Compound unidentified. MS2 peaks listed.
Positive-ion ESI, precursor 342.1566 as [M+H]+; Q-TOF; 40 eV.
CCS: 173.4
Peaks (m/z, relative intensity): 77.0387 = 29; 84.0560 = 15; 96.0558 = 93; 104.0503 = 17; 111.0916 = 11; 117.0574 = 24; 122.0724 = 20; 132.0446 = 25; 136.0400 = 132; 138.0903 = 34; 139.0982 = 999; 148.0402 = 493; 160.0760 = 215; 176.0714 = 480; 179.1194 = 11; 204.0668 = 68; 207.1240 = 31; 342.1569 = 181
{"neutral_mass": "341.1488", "diagnostic_ions": "77.0387 = phenyl", "formula": "C17H19N5O3", "rdbe": "11", "groups": "amide, benzene ring", "smiles": "Cc1nnc2n1CCN(C(=O)CCCn1c(=O)oc3ccccc31)C2"}
